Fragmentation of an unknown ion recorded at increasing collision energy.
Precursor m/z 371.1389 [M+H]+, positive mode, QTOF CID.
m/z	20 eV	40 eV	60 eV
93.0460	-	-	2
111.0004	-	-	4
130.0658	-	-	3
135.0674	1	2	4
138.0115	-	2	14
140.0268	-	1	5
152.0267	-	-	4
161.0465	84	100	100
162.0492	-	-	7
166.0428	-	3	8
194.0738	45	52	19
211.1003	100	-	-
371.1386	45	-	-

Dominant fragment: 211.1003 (C11H16ClN2+) at low energy, 161.0465 (C7H5N4O+) at high energy.
Molecular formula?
C18H19ClN6O
Annotation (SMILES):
O=C(Nc1nc2ccccn2n1)NC1CCCN(c2ccccc2Cl)C1
